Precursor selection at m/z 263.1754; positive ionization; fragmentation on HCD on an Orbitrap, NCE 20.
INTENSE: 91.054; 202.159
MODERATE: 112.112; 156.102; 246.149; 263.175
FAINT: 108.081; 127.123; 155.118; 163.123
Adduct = [M+H]+
Neutral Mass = 262.1681
Formula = C15H22N2O2
Smiles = CC1(C)CC(N)CN(C(=O)OCc2ccccc2)C1
